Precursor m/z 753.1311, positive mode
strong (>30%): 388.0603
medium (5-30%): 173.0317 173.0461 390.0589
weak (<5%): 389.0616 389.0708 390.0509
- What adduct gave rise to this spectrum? [2M+Na]+
- Mass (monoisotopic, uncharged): 365.0698
- Formula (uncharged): C17H17Cl2N3O2
- Which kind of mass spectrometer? Bruker timsTOF Pro 2
- Which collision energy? 40 eV
- CCS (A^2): 254.7
